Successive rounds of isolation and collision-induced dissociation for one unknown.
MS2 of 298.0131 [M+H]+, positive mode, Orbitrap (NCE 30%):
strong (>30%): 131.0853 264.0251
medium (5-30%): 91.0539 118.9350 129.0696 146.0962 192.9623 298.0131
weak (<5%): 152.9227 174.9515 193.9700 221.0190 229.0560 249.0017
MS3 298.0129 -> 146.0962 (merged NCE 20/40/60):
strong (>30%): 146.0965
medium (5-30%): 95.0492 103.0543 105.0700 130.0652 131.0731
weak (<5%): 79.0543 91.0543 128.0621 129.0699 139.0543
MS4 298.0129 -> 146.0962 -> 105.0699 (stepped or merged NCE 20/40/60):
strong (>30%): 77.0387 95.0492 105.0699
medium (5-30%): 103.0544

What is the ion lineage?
C13H13ClNOS2+ -(C3HClOS2)-> C10H12N+ -(C2H3N)-> C8H9+
Formula	C13H12ClNOS2
Smiles	CC1c2ccccc2CCN1c1ssc(=O)c1Cl
